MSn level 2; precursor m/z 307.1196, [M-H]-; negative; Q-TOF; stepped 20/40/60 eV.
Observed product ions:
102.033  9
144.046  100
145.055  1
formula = C17H16N4O2
groups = amide, benzene ring, pyridine
smiles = c1(CNc2ncccc2C(=O)NC)cc(-c2ccccc2)on1
